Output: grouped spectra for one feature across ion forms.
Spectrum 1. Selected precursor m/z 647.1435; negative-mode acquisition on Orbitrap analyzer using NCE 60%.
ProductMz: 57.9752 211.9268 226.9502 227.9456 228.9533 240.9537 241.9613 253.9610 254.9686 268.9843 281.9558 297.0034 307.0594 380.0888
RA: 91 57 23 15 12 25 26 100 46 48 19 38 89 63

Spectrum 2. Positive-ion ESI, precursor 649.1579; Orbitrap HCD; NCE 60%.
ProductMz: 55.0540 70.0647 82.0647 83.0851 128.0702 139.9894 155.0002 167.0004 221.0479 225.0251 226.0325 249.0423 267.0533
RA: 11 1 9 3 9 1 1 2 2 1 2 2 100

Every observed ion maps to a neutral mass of 648.1508 from 647.1435 as [M-H]-; 648.1506 from 649.1579 as [M+H]+.
FORMULA	C29H34Cl2N6O3S2
FRAGMENTS	from the [M-H]- precursor, 297.0034 C11H10ClN4S2-, 241.9613 C8H5ClN3S2-, 227.9456 C7H3ClN3S2-
SMILES	O=C(Nc1nc(-c2cc(Cl)cs2)c(N2CCN(C3CCCCC3)CC2)s1)c1cnc(N2CCC(C(=O)O)CC2)c(Cl)c1
NAME	Avatrombopag
